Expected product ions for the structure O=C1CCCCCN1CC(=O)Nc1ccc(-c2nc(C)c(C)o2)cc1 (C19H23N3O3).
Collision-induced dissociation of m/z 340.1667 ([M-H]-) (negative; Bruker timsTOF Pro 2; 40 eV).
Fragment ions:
strong (>30%): 118.0667 187.0876
medium (5-30%): 117.0452 244.1085 340.1665
